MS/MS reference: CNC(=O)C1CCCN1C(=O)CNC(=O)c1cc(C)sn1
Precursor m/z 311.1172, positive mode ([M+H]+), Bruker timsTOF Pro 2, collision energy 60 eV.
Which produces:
strong (>30%): 70.065 98.006 126.001
medium (5-30%): 70.995 127.997
weak (<5%): 100.001
CCS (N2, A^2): 171.6
